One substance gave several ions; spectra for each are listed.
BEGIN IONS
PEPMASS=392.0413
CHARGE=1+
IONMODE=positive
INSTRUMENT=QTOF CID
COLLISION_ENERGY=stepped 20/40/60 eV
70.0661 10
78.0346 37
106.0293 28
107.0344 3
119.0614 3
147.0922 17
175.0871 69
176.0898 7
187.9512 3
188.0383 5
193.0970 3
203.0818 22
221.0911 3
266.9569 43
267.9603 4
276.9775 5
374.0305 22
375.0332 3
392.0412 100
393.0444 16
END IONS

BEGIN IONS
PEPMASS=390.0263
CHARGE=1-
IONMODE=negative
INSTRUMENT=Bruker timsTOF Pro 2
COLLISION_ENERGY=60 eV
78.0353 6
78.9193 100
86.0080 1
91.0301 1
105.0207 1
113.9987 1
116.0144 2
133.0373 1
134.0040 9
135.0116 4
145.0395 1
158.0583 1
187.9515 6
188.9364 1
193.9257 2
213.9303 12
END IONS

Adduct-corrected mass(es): 391.0340 from 392.0413 as [M+H]+; 391.0336 from 390.0263 as [M-H]-.
Question: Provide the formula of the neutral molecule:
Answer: C17H15BrFN3O2
Question: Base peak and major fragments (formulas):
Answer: from the [M+H]+ precursor, 374.0305 C17H14BrFN3O+; 203.0818 C11H11N2O2+; 175.0871 C10H11N2O+; 147.0922 C9H11N2+; 106.0293 C6H4NO+
Question: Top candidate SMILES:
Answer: O=C(c1cccc(C(=O)Nc2ccc(Br)c(F)c2)n1)N1CCCC1
